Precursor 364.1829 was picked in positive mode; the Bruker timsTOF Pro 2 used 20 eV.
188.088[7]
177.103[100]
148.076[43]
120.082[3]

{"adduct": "[M+H]+", "candidate_formulas": "C22H22FN3O (+2.6 ppm), C11H28ClF2N7S (-7.5 ppm), C13H26ClN7O3 (-8.1 ppm); 53 CHNOPSFCl formulas within 10 ppm", "formula": "C22H22FN3O", "fragments": "188.088 C12H11FN+, 177.103 C10H13N2O+, 148.076 C9H10NO+", "smiles": "CNC(=O)c1ccc(CN2CC=C(c3c[nH]c4cc(F)ccc34)CC2)cc1"}
